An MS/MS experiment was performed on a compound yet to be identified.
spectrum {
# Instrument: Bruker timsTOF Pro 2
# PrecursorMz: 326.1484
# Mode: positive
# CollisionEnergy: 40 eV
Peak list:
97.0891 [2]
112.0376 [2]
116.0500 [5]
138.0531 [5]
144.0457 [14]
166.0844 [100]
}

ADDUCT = [M+H]+
FORMULA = C16H18F3N3O
SMILES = CN1CC(NC(=O)c2cccc(CC#N)c2)CCC1C(F)(F)F
